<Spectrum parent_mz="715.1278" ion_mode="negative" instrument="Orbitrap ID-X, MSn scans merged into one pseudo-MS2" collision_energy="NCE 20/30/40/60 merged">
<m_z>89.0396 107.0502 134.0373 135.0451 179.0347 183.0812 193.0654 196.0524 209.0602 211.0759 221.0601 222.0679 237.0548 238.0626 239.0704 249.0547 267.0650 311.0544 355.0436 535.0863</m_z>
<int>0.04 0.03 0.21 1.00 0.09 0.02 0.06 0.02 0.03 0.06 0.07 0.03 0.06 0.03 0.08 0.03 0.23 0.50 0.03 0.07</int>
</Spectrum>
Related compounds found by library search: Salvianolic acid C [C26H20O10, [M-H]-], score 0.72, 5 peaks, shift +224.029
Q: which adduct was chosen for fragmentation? [M-H]-
Formula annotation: C36H28O16
Functional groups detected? carboxylic acid; ester; phenol; benzene ring; furan
Structure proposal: c1c(-c2oc3c(O)cc(C=CC(=O)OC(Cc4ccc(O)c(O)c4)C(=O)O)cc3c2C(=O)OC(Cc2ccc(O)c(O)c2)C(=O)O)ccc(O)c1O
Name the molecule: Schizotenuin A
Which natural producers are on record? Lycopus lucidus, Lycopus asper
